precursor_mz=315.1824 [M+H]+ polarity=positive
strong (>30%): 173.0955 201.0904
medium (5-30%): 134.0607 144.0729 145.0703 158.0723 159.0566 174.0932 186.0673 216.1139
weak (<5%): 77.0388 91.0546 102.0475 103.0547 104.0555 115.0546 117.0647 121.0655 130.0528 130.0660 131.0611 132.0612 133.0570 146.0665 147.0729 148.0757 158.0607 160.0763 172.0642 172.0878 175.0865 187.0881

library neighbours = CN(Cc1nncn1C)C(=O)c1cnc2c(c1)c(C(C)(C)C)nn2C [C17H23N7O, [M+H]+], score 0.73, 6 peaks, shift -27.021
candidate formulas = C10H22N10S (+0.5 ppm), C17H22N4O2 (+2.7 ppm), C9H27ClN8S (-5.3 ppm); 27 CHNOPSFCl formulas within 10 ppm
formula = C17H22N4O2
precursor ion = C17H23N4O2+
fragments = 216.1139 C12H14N3O+; 186.0673 C10H8N3O+; 159.0566 C9H7N2O+; 158.0723 C9H8N3+; 131.0611 C8H7N2+
rdbe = 9
groups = amide, methoxy, benzene ring, pyrazole
name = N-cyclopropyl-2-{[5-(4-methoxyphenyl)-1H-pyrazol-3-yl](methyl)amino}-N-methylacetamide
smiles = COc1ccc(-c2cc(N(C)CC(=O)N(C)C3CC3)n[nH]2)cc1
instrument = Bruker timsTOF Pro 2
collision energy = 60 eV
ccs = 179.3
